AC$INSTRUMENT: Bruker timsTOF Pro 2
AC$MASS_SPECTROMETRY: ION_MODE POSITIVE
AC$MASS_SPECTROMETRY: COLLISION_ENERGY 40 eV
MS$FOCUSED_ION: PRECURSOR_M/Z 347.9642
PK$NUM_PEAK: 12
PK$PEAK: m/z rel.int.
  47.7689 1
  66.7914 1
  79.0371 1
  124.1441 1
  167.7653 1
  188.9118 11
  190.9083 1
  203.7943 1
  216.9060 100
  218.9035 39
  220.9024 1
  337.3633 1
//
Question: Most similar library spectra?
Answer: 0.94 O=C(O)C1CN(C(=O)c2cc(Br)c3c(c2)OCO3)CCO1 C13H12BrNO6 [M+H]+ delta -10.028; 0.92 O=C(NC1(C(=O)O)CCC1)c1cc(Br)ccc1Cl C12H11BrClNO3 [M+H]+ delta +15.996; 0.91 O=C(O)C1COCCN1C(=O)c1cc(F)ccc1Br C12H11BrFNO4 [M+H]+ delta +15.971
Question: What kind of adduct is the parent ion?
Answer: [M+H]+
Question: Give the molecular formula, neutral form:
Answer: C12H11BrClNO4
Question: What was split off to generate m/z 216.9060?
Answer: C5H9NO3
Question: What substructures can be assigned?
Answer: carboxylic acid, amide, benzene ring, morpholine, aryl chloride, aryl bromide
Question: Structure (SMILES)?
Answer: O=C(c1ccc(Br)cc1Cl)N1CCOC(C(=O)O)C1
Question: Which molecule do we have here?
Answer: 4-(4-bromo-2-chlorobenzoyl)morpholine-2-carboxylic acid
